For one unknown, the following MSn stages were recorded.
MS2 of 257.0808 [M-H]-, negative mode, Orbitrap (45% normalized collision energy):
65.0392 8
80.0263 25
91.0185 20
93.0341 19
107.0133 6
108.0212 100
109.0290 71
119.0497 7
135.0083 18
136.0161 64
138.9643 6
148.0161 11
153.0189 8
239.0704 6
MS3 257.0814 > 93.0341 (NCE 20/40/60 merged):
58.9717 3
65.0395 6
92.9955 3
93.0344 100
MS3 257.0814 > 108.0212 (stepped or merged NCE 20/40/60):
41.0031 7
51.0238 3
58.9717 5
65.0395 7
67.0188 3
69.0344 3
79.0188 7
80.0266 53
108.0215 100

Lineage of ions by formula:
C15H13O4- -(C9H8O3)-> C6H5O-
C15H13O4- -(C9H9O2)-> C6H4O2-
{"formula": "C15H14O4", "smiles": "CC(C(=O)c1ccc(O)cc1O)c1ccc(O)cc1", "name": "O-Desmethylangolensin"}
